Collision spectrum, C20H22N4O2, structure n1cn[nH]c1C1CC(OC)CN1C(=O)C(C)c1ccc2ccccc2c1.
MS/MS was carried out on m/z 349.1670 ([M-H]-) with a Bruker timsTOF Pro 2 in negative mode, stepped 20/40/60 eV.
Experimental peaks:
{"peaks": [[167.0940, 1.00], [349.1663, 0.72], [135.0676, 0.24], [108.0567, 0.09], [133.0521, 0.05], [93.0208, 0.04]]}
CCS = 192.9
